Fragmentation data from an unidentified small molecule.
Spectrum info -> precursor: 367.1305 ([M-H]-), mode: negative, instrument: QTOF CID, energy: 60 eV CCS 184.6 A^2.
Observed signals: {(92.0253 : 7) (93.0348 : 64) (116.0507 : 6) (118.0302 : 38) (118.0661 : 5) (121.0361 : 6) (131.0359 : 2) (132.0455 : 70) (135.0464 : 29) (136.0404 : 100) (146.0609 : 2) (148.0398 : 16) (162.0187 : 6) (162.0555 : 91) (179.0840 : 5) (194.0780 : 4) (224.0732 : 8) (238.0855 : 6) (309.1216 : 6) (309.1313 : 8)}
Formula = C20H20N2O5
Groups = carboxylic acid, amide, lactam, benzene ring
Smiles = O=C(O)COc1cccc(C(=O)N2CCNC(=O)CC2c2ccccc2)c1
Name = 2-[3-(5-oxo-7-phenyl-1,4-diazepane-1-carbonyl)phenoxy]acetic acid
